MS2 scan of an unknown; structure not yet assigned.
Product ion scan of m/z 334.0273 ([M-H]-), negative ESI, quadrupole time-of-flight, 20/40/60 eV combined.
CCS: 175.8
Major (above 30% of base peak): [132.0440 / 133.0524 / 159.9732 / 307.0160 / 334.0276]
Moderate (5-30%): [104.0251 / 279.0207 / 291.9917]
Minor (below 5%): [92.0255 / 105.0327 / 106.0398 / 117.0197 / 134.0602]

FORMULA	C14H11Cl2N5O
SMILES	CN(CC(=O)Nc1ccc(Cl)c(Cl)c1)c1nccnc1C#N
NAME	2-[(3-cyanopyrazin-2-yl)(methyl)amino]-N-(3,4-dichlorophenyl)acetamide
